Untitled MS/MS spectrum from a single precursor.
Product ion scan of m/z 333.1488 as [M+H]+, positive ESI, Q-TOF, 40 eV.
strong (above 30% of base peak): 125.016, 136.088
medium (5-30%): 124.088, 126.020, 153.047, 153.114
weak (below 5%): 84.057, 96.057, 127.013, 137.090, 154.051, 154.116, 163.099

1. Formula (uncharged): C17H21ClN4O
2. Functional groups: amide; benzene ring; aryl chloride
3. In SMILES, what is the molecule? CC(C)(C(=O)NCCc1nncn1C1CC1)c1ccccc1Cl
4. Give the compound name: 2-(2-chlorophenyl)-N-[2-(4-cyclopropyl-4H-1,2,4-triazol-3-yl)ethyl]-2-methylpropanamide
